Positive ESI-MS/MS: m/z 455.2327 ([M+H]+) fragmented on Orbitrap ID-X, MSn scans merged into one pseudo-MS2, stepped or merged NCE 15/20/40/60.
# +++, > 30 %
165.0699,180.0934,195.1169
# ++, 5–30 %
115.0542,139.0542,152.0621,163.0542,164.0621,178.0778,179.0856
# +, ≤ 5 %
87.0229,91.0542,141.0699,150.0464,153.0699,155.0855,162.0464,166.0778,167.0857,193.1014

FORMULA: C29H30N2O3
SMILES: Cc1ccc(C(NC(=O)Cc2ccc(OCc3c(C)noc3C)cc2)c2ccccc2)c(C)c1
